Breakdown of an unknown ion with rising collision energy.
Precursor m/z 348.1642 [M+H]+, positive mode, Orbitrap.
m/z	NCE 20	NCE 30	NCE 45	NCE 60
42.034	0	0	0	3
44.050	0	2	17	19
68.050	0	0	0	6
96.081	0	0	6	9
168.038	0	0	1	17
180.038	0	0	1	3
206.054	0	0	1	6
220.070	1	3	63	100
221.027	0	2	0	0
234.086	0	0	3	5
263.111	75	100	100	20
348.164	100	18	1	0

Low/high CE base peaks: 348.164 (C14H21F3N5O2+) / 220.070 (C8H9F3N3O+).
- Assign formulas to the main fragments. 263.111 C10H14F3N4O+; 220.070 C8H9F3N3O+; 168.038 C4H5F3N3O+; 44.050 C2H6N+
- Determine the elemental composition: C14H20F3N5O2
- Which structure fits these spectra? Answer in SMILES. c1(C(F)(F)F)nn(C2CCN(CC(=O)NC3CC3)CC2)c(=O)n1C
